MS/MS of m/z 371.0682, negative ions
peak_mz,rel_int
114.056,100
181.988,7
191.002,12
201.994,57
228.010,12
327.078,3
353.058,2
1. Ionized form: [M-H]-
2. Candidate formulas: C22H16N2S2 (0.0 ppm), C16H15F3N2O3S (-0.2 ppm), C11H18F5O6P (-1.7 ppm), C14H20F3O4PS (-4.6 ppm), C14H19ClF2O7 (-8.8 ppm); 167 CHNOPSFCl formulas within 10 ppm
3. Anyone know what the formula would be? C16H15F3N2O3S
4. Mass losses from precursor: CO2 (carbon dioxide) to 327.078
5. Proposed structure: O=C(O)C1CCCN1C(=O)CCc1nc2cc(C(F)(F)F)ccc2s1
6. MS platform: Bruker timsTOF Pro 2
7. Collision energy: 40 eV
8. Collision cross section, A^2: 185.8
